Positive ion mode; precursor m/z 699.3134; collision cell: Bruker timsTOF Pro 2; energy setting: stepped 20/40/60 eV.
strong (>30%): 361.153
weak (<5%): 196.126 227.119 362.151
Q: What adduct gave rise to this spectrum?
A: [2M+Na]+
Q: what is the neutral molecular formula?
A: C20H22N2O3
Q: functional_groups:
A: amide; lactam; phenol; benzene ring
Q: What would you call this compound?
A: N-[(1-benzyl-5-oxopyrrolidin-3-yl)methyl]-2-(2-hydroxyphenyl)acetamide
Q: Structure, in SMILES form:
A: O=C(Cc1ccccc1O)NCC1CC(=O)N(Cc2ccccc2)C1
